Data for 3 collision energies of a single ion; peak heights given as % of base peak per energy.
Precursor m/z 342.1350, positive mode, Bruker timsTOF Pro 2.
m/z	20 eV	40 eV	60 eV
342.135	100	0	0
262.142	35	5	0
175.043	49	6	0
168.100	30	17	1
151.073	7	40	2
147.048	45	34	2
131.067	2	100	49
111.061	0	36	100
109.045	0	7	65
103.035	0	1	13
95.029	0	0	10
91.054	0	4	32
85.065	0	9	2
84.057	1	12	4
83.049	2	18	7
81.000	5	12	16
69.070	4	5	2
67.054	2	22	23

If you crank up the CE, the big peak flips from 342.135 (C14H23F3NO3S+) to 111.061 (C7H8F+).
Q: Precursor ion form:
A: [M+H]+
Q: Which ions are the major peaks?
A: 262.142 C13H19F3NO+; 175.043 C7H11O3S+; 168.100 C7H13F3N+; 151.073 C7H10F3+; 147.048 C6H11O2S+; 131.067 C7H9F2+; 111.061 C7H8F+; 109.045 C7H6F+
Q: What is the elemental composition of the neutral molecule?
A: C14H22F3NO3S
Q: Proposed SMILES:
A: CS(=O)(=O)CC1(CC(=O)NC2CCCCC2C(F)(F)F)CC1
